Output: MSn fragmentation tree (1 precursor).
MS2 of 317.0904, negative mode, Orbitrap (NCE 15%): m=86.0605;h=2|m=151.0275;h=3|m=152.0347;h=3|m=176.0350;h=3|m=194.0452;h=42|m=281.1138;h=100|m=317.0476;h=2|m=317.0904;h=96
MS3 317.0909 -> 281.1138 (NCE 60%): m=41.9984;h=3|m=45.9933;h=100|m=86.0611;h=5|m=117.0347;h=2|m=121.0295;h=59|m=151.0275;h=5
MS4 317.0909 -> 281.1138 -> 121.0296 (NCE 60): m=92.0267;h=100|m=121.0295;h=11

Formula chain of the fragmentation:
C13H18ClN2O5- -(ClH)-> C13H17N2O5- -(C6H12N2O3)-> C7H5O2-
{"adduct": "[M+Cl]-", "formula": "C13H18N2O5", "smiles": "CC(C)C(=O)NC(CO)C(O)c1ccc([N+](=O)[O-])cc1", "name": "Corynecin III"}
